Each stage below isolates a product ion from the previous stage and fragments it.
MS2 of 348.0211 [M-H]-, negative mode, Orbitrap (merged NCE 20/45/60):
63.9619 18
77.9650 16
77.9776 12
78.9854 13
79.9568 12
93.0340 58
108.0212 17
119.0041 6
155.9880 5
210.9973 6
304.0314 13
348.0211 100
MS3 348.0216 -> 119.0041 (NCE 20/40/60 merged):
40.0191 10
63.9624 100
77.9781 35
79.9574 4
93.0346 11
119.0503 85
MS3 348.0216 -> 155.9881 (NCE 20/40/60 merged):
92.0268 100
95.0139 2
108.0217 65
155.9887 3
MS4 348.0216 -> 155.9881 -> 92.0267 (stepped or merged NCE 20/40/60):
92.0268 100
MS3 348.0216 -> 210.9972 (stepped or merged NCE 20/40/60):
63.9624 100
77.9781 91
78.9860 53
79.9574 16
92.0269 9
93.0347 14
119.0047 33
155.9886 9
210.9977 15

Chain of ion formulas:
C12H14NO7S2- -(C9H9O5S)-> C3H5NO2S-
C12H14NO7S2- -(C6H10NO4S)-> C6H4O3S- -(O2S)-> C6H4O-
C12H14NO7S2- -(C7H5O3)-> C5H9NO4S2-
Determine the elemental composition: C12H15NO7S2. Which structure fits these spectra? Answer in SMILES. CC1(NS(=O)(=O)c2ccc(O)c(C(=O)O)c2)CCS(=O)(=O)C1.
